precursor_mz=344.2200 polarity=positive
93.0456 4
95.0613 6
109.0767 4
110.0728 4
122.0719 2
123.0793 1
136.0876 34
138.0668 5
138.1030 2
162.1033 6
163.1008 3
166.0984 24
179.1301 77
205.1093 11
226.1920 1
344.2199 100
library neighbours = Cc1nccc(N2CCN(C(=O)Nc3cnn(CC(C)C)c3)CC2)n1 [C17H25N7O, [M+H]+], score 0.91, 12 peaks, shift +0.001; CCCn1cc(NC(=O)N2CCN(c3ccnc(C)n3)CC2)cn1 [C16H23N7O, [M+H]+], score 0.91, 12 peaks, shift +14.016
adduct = [M+H]+
formula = C17H25N7O
smiles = CCn1nc(C)c(NC(=O)N2CCN(c3ccnc(C)n3)CC2)c1C
instrument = Bruker timsTOF Pro 2
collision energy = 20/40/60 eV combined
ccs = 187.2
